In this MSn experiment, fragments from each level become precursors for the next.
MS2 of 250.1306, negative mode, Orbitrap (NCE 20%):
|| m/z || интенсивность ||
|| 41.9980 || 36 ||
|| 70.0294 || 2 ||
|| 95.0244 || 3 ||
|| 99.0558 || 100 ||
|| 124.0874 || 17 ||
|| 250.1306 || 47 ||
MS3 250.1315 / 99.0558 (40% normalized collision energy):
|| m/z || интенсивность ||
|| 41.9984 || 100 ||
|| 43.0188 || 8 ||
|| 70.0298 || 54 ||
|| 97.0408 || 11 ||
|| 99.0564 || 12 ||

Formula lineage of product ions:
C11H16N5O2-, minus C7H9N3O gives C4H7N2O-
ADDUCT: [M-H]-
FORMULA: C11H17N5O2
SMILES: CCc1nn(C)cc1NC(=O)N1CCNC(=O)C1
